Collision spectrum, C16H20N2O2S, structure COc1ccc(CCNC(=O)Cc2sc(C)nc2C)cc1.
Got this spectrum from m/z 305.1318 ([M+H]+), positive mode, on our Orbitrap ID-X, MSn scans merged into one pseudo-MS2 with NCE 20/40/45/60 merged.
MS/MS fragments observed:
strong (>30%): 127.0450 [C6H9NS+] 135.0804 [C9H11O+] 305.1323 [C16H21N2O2S+]
medium (5-30%): 105.0698 [C8H9+] 120.0569 [C8H8O+] 126.0372 [C6H8NS+] 154.0321 [C7H8NOS+]
weak (<5%): 44.9793 58.9950 68.0494 [C4H6N+] 79.0541 [C6H7+] 85.0106 91.0541 [C7H7+] 95.0491 [C6H7O+] 103.0541 [C8H7+] 109.0522 141.0482 [C6H9N2S+] 171.0589 [C7H11N2OS+]
